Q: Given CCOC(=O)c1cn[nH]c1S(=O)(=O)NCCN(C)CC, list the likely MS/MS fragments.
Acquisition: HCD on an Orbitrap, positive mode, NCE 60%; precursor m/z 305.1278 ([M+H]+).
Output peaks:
-----
42.0340 2;
43.0417 2;
56.0496 6;
58.0652 100;
60.0809 2;
68.0131 14;
72.0808 8;
81.0448 3;
86.0964 75;
94.0400 14;
95.0241 6;
120.0557 7;
126.9960 2;
142.9912 6;
173.9971 11;
180.0112 4;
200.0125 8
-----
